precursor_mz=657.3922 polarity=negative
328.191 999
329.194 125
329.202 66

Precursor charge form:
[2M-H]-
Molecular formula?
C20H27NO3
Instrument:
Bruker timsTOF Pro 2
Energy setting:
20 eV
CCS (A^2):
252.8
